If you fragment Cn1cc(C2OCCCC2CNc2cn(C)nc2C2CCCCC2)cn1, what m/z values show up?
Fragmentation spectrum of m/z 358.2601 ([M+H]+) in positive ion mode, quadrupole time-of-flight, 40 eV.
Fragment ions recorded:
(83.0609, 6) C4H7N2+,
(95.0609, 28) C5H7N2+,
(108.0812, 10),
(135.0921, 100) C8H11N2+,
(151.1232, 6) C9H15N2+,
(161.1076, 20) C10H13N2+,
(179.1185, 33) C10H15N2O+,
(192.1496, 10) C11H18N3+
